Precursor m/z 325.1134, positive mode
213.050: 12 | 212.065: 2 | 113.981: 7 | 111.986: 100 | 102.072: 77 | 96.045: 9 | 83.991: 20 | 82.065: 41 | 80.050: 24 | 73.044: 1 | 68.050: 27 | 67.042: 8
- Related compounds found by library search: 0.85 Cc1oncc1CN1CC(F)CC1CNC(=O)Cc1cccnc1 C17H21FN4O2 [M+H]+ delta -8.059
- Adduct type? [M+H]+
- Neutral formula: C14H17FN4O2S
- Note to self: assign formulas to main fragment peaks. 111.986 C4H2NOS+; 102.072 C5H9FN+; 82.065 C5H8N+
- What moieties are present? amide; tertiary amine; pyrrolidine
- Molecular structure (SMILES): Cc1oncc1CN1CC(F)CC1CNC(=O)c1ccsn1
- Which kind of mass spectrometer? Bruker timsTOF Pro 2
- Which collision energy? 60 eV
- CCS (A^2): 170.0
